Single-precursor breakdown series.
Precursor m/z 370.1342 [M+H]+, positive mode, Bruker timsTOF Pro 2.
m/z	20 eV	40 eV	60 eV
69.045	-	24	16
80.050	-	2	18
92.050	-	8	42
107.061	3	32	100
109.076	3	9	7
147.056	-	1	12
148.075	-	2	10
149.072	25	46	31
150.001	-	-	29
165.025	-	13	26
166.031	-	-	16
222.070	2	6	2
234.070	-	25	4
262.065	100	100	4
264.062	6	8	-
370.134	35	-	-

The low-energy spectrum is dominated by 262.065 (C12H12N3O2S+), the high-energy spectrum by 107.061 (C6H7N2+).
1. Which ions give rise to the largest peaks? 262.065 C12H12N3O2S+, 234.070 C11H12N3OS+, 166.031 C8H8NOS+, 165.025 C6H5N4S+, 149.072 C8H9N2O+, 147.056 C8H7N2O+, 107.061 C6H7N2+, 92.050 C6H6N+
2. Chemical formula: C18H19N5O2S
3. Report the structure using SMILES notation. c1cccc(CNC(=O)CSc2nnc(C)n2-c2ccc(OC)cc2)n1
